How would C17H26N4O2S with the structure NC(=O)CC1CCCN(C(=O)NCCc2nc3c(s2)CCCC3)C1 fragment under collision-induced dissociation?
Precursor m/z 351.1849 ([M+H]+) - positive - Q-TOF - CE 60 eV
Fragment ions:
Mz = [77.0386, 79.0542, 81.0702, 108.0812, 113.0424, 125.0298, 126.0920, 138.0378, 153.0613, 166.0692, 168.0650, 209.0752]
rel = [6, 18, 6, 4, 9, 6, 32, 28, 44, 100, 5, 26]
label = ["C6H5+", "C6H7+", "C6H9+", "C7H10N+", "", "C6H7NS+", "C7H12NO+", "C7H8NS+", "C8H11NS+", "C9H12NS+", "", "C10H13N2OS+"]
CCS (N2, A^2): 184.8
